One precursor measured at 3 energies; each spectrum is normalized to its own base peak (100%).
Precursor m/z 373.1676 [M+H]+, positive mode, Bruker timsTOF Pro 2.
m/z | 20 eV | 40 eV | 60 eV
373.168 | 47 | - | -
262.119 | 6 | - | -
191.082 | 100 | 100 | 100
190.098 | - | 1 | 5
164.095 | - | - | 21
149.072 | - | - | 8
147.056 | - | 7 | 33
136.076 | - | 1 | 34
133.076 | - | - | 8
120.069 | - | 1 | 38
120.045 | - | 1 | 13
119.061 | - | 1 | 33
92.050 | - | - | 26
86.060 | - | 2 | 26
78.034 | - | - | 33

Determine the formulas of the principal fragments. 164.095 C9H12N2O+, 120.069 C7H8N2+, 120.045 C7H6NO+, 119.061 C7H7N2+, 92.050 C6H6N+, 86.060 C4H8NO+, 78.034 C5H4N+. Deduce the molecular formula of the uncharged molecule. C19H21FN4O3. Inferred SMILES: CN(CC(=O)Nc1cccc(F)c1)C(=O)c1ccc(N2CCOCC2)nc1.
